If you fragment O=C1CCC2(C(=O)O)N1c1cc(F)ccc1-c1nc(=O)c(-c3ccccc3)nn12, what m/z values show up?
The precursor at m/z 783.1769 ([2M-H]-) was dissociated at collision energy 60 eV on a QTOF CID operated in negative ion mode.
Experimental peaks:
over 30%	216.057
5 to 30%	203.026 347.095
